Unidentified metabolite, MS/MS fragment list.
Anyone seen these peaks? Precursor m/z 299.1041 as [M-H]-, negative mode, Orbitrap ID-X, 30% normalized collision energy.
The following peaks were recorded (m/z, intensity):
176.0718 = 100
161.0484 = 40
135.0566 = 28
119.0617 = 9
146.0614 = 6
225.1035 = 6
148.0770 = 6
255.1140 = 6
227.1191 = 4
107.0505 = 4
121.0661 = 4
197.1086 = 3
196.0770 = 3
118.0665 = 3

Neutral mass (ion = [M-H]-): 299.1041 + 1.0073 = 300.1114 Da.
Searched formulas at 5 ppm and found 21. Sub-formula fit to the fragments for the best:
C16H16N2O4 +1.2 ppm, 100%
C11H17ClN6O2 +4.1 ppm, 93%
C10H17N6O3P +4.7 ppm, 96%
The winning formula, C16H16N2O4, shows a +1.2 ppm deviation and RDBE 10.
Breaking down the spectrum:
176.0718 C10H10NO2-, loss of C6H5NO2
161.0484 C9H7NO2-, loss of C7H8NO2
146.0614 C9H8NO-, loss of C7H7NO3
135.0566 C7H7N2O-, loss of C9H8O3
119.0617 C7H7N2-, loss of C9H8O4
Here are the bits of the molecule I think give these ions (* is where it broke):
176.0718 *C(=O)N(C)Cc1cccc(OC)c1
146.0614 *C(=O)N(C)Cc1cccc(*)c1
135.0566 *c1ccc(C(=O)N(*)C)nc1
Conclusion: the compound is COc1cccc(CN(C)C(=O)c2ccc(C(=O)O)cn2)c1, formula C16H16N2O4.
